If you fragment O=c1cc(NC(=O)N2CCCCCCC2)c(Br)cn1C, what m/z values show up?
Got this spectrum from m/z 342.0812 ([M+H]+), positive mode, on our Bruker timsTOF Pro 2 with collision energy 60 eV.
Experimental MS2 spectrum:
strong (>30%): 122.0478 [C6H6N2O+] 228.9608 [C7H6BrN2O2+]
medium (5-30%): 84.0811 [C5H10N+] 93.0454 [C5H5N2+] 94.0530 [C5H6N2+] 112.1123 [C7H14N+] 121.0399 [C6H5N2O+] 150.0427 [C7H6N2O2+] 185.9423 [C5H3BrN2O+] 196.9349 [C6H2BrN2O+] 203.9655 213.9376 [C6H3BrN2O2+]
weak (<5%): 95.0860 [C7H11+] 98.0961 [C6H12N+] 168.9393 [C5H2BrN2+]
Collision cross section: 171.8
